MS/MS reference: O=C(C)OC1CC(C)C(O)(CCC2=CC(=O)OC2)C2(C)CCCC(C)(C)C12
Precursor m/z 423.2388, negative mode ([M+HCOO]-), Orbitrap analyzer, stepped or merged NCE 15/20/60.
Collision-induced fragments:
mz[44.9978]=100.0
mz[59.0134]=33.6
mz[317.2104]=4.0
mz[377.2313]=7.3
mz[423.2371]=12.1
